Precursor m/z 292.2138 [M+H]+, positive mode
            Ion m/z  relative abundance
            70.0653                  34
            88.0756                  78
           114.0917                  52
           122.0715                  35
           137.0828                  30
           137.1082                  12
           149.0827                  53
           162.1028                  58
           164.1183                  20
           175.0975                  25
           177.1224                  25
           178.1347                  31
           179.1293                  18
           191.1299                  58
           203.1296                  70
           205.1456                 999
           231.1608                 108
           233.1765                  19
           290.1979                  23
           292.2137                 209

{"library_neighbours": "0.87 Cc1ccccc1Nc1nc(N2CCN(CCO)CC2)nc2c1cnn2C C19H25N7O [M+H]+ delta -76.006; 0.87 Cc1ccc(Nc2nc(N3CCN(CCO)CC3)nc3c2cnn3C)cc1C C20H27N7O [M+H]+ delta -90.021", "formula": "C15H25N5O", "fragments": "231.1608 C13H19N4+, 205.1456 C11H17N4+, 88.0756 C4H10NO+", "groups": "alcohol, tertiary amine, piperidine, piperazine, pyrimidine", "smiles": "N1(c2ccnc(N3CCCCC3)n2)CCN(CCO)CC1", "instrument": "Bruker timsTOF Pro 2", "collision_energy": "40 eV", "ccs": "175.1"}
